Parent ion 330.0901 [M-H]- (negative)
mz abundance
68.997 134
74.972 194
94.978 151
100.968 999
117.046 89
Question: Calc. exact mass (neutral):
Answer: 331.0966
Question: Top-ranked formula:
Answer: C14H16F3N3OS
Question: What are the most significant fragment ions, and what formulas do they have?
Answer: 100.968 CF3S-, 94.978 C2HF2S-, 74.972 C2FS-
Question: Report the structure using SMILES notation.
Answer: CC(C)n1c(CNC(=O)CSC(F)(F)F)nc2ccccc21
Question: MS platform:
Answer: Bruker timsTOF Pro 2
Question: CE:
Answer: 40 eV
Question: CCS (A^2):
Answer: 172.7
